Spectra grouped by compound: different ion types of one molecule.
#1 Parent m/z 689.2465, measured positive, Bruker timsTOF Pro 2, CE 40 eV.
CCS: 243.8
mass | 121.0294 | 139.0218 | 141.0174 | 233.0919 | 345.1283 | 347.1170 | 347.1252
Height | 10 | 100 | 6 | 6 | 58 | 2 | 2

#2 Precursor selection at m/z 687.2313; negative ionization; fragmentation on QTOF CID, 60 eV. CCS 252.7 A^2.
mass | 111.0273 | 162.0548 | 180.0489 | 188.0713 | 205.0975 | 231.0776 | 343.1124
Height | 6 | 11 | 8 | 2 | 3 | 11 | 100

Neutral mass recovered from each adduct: 344.1196 from 689.2465 as [2M+H]+, 344.1193 from 687.2313 as [2M-H]-.
1. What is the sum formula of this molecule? C18H20N2O3S
2. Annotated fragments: from the [2M+H]+ precursor, 233.0919 C12H13N2O3+; 139.0218 C7H7OS+; 121.0294 C7H5O2+
3. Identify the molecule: 3-[4-(5-ethylthiophene-2-carbonyl)piperazine-1-carbonyl]phenol
4. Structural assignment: CCc1ccc(C(=O)N2CCN(C(=O)c3cccc(O)c3)CC2)s1
